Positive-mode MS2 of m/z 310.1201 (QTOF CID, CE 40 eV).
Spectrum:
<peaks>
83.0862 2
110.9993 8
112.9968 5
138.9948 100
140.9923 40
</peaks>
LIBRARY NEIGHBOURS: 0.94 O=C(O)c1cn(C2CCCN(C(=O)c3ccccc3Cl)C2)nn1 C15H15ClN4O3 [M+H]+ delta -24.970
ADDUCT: [M+H]+
CANDIDATE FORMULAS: C16H20ClNO3 (-1.1 ppm), C11H17F2N3O5 (-2.6 ppm), C14H19N3O3S (-6.1 ppm); 39 CHNOPSFCl formulas within 10 ppm
FORMULA: C16H20ClNO3
PRECURSOR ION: C16H21ClNO3+
SMILES: O=C(CCNC(=O)c1ccc(Cl)cc1)OC1CCCCC1
